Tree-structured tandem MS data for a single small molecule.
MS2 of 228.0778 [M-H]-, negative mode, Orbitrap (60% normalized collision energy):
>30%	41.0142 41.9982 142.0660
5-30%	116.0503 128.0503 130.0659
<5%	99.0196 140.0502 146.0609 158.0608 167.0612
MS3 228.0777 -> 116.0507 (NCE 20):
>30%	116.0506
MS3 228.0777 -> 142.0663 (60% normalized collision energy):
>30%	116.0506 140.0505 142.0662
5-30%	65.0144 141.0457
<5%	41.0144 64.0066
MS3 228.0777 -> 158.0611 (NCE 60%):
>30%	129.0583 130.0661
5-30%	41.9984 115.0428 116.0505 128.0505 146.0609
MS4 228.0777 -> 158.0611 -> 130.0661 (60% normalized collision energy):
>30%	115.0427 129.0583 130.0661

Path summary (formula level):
C12H10N3O2- -(C4H4N2O2)-> C8H6N-
C12H10N3O2- -(C2H2N2O2)-> C10H8N-
C12H10N3O2- -(C2H2N2O)-> C10H8NO- -(CO)-> C9H8N-
- Give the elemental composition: C12H11N3O2
- Any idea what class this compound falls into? Indoles
- Suggested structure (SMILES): NC1=NC(=O)C(Cc2c[nH]c3ccccc23)O1
- State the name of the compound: (5R)-2-imino-5-(1H-indol-3-ylmethyl)-5H-1,3-oxazol-4-ol
- Found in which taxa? Streptomyces griseus
